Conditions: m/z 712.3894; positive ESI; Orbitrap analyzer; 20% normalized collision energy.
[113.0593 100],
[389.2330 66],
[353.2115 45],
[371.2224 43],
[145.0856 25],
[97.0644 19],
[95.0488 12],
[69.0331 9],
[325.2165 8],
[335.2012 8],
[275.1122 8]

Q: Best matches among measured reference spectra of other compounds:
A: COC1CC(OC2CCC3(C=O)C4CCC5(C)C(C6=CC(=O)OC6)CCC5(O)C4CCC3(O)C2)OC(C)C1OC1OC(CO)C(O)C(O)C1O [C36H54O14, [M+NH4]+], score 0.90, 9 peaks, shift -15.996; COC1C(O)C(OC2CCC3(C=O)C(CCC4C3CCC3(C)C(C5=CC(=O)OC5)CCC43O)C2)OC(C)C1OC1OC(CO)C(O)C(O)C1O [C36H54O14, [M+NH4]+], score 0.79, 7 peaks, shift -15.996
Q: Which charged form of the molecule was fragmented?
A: [M+NH4]+
Q: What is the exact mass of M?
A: 694.3564
Q: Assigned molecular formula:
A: C36H54O13
Q: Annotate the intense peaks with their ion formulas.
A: 389.2330 C23H33O5+; 353.2115 C23H29O3+; 113.0593 C6H9O2+
Q: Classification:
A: Steroid lactones
Q: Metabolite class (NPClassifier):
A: Terpenoids / Steroids
Q: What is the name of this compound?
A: Boivinide c
Q: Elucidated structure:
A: COC1CC(OC2CCC3(C=O)C(CCC4C3CCC3(C)C(C5=CC(=O)OC5)CCC43O)C2)OC(C)C1OC1OC(CO)C(O)C(O)C1O
Q: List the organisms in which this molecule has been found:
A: Strophanthus boivinii
